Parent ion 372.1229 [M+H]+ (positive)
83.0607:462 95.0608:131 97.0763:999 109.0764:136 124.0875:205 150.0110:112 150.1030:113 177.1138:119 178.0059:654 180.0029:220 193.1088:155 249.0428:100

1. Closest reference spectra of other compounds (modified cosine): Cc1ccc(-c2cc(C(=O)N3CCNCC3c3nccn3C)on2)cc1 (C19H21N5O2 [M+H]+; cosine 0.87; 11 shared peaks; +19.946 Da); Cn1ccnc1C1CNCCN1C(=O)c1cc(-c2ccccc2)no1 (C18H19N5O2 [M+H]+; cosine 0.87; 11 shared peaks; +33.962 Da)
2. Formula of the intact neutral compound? C18H18ClN5O2
3. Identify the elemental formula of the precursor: C18H19ClN5O2+
4. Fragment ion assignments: 193.1088 C9H13N4O+, 178.0059 C9H5ClNO+, 177.1138 C9H13N4+, 124.0875 C6H10N3+, 109.0764 C6H9N2+, 97.0763 C5H9N2+, 95.0608 C5H7N2+, 83.0607 C4H7N2+
5. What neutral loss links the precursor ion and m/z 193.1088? C9H6ClNO
6. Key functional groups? amide; secondary amine; benzene ring; piperazine; imidazole; aryl chloride
7. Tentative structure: Cn1ccnc1C1CNCCN1C(=O)c1cc(-c2cccc(Cl)c2)no1
8. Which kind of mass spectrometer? Bruker timsTOF Pro 2
9. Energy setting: 40 eV
10. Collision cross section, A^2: 195.6
